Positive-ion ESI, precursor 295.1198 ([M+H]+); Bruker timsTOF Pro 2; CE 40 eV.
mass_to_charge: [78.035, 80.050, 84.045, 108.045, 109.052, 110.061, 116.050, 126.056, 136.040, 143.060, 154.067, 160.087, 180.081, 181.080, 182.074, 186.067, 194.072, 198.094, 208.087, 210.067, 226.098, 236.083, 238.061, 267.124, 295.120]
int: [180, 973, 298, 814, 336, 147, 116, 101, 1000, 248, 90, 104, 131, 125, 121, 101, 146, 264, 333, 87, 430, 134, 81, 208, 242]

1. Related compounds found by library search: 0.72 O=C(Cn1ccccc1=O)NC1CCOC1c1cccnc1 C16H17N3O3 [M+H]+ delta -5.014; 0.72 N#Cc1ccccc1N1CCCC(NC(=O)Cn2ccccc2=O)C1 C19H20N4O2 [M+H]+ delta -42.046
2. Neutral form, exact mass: 294.1117
3. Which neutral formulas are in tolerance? C11H17F3N4S (-0.3 ppm), C16H14N4O2 (+2.9 ppm), C8H18F4N4OS (-4.2 ppm), C13H18N4O2S (-8.6 ppm); 33 CHNOPSFCl formulas within 10 ppm
4. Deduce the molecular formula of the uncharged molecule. C16H14N4O2
5. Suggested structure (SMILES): Cn1ccc(C(=O)Nc2cccc(-c3ccn[nH]3)c2)cc1=O
6. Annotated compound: 1-methyl-2-oxo-N-[3-(1H-pyrazol-5-yl)phenyl]-1,2-dihydropyridine-4-carboxamide
